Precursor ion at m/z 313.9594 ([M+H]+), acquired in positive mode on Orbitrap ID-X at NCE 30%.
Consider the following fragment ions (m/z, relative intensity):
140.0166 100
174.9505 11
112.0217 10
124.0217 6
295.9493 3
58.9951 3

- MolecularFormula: C10H8BrN3O2S
- Any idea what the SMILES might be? Brc1cnc(OC2(c3nccs3)COC2)nc1
